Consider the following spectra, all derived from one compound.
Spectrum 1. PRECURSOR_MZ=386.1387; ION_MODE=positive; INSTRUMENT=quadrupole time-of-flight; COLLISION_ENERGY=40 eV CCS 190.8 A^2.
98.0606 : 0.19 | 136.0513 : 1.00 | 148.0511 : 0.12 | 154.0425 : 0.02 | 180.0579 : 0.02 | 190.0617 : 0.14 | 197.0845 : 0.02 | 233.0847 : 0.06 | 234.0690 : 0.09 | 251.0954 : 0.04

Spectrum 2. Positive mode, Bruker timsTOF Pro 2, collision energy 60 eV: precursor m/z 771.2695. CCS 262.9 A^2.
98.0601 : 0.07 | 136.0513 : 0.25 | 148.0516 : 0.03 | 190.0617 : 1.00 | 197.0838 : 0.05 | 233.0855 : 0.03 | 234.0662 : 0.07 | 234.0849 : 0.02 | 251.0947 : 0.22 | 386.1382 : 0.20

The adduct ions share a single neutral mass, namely 385.1314 from 386.1387 as [M+H]+, 385.1311 from 771.2695 as [2M+H]+.
Q: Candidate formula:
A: C19H20ClN5O2
Q: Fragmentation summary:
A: from the [M+H]+ precursor, 234.0690 C13H13ClNO+; 190.0617 C9H8N3O2+; 148.0511 C7H6N3O+; 136.0513 C6H6N3O+; 98.0606 C5H8NO+
Q: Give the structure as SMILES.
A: c1cccc2nn(CCC(=O)N3CCNCC3c3cccc(Cl)c3)c(=O)n12
